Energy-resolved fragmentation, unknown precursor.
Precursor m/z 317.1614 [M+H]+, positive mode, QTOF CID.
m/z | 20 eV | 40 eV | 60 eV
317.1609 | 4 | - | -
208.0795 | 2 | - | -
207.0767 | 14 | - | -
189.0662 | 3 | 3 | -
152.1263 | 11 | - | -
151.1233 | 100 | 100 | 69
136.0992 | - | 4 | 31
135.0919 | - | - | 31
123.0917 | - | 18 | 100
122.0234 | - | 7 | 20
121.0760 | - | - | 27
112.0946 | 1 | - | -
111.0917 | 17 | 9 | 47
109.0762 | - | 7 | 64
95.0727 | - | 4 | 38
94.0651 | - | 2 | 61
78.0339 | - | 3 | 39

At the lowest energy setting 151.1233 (C9H15N2+) is the base peak; at the highest, 123.0917 (C7H11N2+) is.
- Which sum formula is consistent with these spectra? C16H20N4O3
- Predicted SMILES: CCC(NC(=O)c1cccc(C(=O)O)n1)c1c(C)nn(C)c1C
